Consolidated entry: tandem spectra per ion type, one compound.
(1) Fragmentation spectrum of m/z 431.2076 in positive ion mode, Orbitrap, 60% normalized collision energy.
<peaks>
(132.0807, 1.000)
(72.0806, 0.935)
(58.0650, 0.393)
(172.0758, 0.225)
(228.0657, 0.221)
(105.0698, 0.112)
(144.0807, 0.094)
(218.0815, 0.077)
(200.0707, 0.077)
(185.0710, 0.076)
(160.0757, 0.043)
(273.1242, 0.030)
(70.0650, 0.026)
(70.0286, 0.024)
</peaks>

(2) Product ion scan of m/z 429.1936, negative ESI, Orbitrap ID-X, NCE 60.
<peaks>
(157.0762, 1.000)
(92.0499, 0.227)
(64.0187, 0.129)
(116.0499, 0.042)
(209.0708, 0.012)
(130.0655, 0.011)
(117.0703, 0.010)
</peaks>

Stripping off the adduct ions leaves 430.2003 from 431.2076 as [M+H]+, 430.2009 from 429.1936 as [M-H]-.
- Empirical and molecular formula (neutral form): C25H26N4O3
- Main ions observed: from the [M-H]- precursor, 116.0499 C8H6N-, 64.0187 C4H2N-
- What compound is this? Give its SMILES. Cc1c(C(O)=C2C(=O)C(=O)N(CCN(C)C)C2c2ccccc2)cnn1-c1ccccc1
